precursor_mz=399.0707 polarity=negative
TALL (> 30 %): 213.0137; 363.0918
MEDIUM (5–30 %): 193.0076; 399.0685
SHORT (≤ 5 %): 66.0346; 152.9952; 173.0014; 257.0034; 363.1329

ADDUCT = [M+Cl]-
CANDIDATE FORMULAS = C16H14F6N2O (+0.7 ppm), C13H24ClF2O5P (-1.4 ppm), C11H21ClN8S2 (-1.7 ppm), C8H13F5N8O3 (-4.9 ppm); 67 CHNOPSFCl formulas within 5 ppm
FORMULA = C16H14F6N2O
PRECURSOR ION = C16H14ClF6N2O-
GROUPS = amide, benzene ring, trifluoromethyl
SMILES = O=C(NCCCn1cccc1)c1cc(C(F)(F)F)cc(C(F)(F)F)c1
INSTRUMENT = Orbitrap ID-X, MSn scans merged into one pseudo-MS2
COLLISION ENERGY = stepped or merged NCE 15/20/40/60
